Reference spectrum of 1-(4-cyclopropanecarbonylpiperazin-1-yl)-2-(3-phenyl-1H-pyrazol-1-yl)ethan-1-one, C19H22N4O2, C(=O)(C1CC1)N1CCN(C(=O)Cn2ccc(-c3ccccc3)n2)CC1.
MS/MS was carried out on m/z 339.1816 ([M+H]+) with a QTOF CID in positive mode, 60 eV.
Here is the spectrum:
69.033 8
77.039 27
87.091 6
99.092 11
103.054 21
116.050 5
117.057 8
128.050 22
130.065 55
140.050 21
156.069 7
157.076 100
CCS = 171.9
